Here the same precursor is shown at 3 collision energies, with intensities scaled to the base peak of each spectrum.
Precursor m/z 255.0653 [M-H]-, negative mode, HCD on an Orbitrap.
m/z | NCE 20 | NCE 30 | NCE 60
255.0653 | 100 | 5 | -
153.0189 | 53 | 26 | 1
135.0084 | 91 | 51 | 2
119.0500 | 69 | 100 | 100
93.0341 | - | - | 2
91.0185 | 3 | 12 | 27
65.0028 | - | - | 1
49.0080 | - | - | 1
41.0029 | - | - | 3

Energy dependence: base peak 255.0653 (C15H11O4-) at low CE -> 119.0500 (C8H7O-) at high CE.
Give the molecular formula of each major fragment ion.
135.0084 C7H3O3-; 119.0500 C8H7O-; 91.0185 C6H3O-
Elemental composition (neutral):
C15H12O4
Chemical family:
Flavonoids / Flavans
Give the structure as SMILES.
c1(C2CC(=O)c3ccc(O)cc3O2)ccc(O)cc1
Assigned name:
Liquiritigenin
